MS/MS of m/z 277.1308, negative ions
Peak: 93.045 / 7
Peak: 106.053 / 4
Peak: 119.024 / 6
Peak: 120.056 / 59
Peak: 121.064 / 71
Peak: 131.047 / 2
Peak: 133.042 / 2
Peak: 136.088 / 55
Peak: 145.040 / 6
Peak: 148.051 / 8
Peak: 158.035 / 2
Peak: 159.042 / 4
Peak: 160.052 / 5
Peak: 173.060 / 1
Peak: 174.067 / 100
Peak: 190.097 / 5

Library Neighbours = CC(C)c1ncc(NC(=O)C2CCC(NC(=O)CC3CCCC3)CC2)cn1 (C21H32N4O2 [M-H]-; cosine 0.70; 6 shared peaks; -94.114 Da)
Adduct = [M-H]-
Neutral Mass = 278.1379
Candidate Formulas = C13H18N4O3 (+0.7 ppm), C10H19FN4O4 (-3.4 ppm), C11H23N2O4P (-5.3 ppm), C11H17F3N4O (+9.5 ppm); 13 CHNOPSFCl formulas within 10 ppm
Formula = C13H18N4O3
Smiles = O=C(O)C1CCC(C(=O)Nc2cncc(N(C)C)c2)N1
Instrument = Bruker timsTOF Pro 2
Collision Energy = 60 eV
Ccs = 178.5
